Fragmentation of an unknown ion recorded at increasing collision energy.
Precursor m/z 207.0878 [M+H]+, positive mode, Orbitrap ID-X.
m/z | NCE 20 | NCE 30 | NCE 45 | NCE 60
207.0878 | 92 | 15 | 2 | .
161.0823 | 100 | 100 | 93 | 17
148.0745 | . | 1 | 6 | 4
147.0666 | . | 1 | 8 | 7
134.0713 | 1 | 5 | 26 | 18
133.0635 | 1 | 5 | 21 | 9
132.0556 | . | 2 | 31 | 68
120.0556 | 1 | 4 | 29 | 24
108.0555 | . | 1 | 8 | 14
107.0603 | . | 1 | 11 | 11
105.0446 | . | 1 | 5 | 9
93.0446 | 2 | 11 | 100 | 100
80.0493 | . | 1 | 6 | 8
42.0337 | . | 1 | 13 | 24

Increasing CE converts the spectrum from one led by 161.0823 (C8H9N4+) to one led by 93.0446 (C5H5N2+).
fragments: 161.0823 C8H9N4+; 132.0556 C7H6N3+; 93.0446 C5H5N2+
formula: C9H10N4O2
smiles: Cn1cc(-c2ccn(CC(=O)O)n2)cn1
